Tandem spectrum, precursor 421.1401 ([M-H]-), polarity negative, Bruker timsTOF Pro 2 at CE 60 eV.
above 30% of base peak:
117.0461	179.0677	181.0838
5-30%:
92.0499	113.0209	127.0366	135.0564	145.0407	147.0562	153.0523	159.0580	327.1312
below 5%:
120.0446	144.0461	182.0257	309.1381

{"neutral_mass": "422.1476", "precursor_ion": "C21H23F2N2O3S-", "fragments": "181.0838 C11H11F2-; 179.0677 C11H9F2-; 145.0407 C8H5N2O-; 127.0366 C7H5F2-; 117.0461 C7H5N2-", "formula": "C21H24F2N2O3S", "rdbe": "10", "groups": "amide, aniline nitrogen, sulfonamide, benzene ring, piperidine, aryl fluoride", "smiles": "CCS(=O)(=O)Nc1ccccc1C(=O)N1CCC(Cc2ccc(F)c(F)c2)CC1"}
